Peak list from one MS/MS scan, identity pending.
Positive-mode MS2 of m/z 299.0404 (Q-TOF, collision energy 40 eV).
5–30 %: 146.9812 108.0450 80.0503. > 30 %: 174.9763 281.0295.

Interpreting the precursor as [M+H]+ gives M = 299.0404 - 1.0073, i.e. 298.0331 Da.
Filtering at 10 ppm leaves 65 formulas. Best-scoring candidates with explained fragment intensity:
C10H10ClF3N2O3 -0.3 ppm, 100%
C9H10F3N2O4P +0.3 ppm, 100%
C8H7ClN8O3 +0.5 ppm, 100%
C11H8F2N4O2S -1.6 ppm, 100%
C13H9ClF2N2O2 +3.6 ppm, 100%
Tie-break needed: C13H9ClF2N2O2 = C8H7ClN8O3 on fragment coverage. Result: C13H9ClF2N2O2 (+3.6 ppm, RDBE 9).
Fragments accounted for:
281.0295 C13H8ClF2N2O+, loss of water (H2O)
174.9763 C7H2ClF2O+, loss of C6H8N2O
146.9812 C6H2ClF2+, loss of C7H8N2O2
So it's COc1ccncc1NC(=O)c1ccc(F)c(Cl)c1F, which fits C13H9ClF2N2O2.
